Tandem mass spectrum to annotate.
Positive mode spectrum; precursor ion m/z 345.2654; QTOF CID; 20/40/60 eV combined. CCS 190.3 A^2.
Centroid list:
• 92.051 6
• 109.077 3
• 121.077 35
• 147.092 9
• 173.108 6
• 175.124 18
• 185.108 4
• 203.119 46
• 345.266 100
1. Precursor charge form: [M+H]+
2. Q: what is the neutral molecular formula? C20H32N4O
3. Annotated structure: CCN(CC)C1CCN(C(=O)C2CCN(c3ccc(C)cn3)CC2)C1
